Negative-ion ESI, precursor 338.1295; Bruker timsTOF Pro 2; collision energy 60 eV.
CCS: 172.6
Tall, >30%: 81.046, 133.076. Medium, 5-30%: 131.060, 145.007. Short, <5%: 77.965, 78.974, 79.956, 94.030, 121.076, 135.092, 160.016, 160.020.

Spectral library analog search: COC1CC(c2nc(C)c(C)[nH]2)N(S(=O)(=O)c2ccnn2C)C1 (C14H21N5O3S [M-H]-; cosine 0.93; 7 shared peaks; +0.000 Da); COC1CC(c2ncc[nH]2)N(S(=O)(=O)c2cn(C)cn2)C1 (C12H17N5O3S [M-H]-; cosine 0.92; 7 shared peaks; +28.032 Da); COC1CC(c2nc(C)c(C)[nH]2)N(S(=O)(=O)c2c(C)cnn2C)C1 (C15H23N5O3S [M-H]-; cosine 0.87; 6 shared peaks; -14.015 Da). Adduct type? [M-H]-. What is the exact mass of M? 339.1365. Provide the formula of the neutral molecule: C14H21N5O3S. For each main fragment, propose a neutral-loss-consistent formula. 145.007 C4H5N2O2S-, 133.076 C8H9N2-, 131.060 C8H7N2-, 81.046 C4H5N2-. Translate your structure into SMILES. COC1CC(c2nc(C)c(C)[nH]2)N(S(=O)(=O)c2cn(C)cn2)C1.
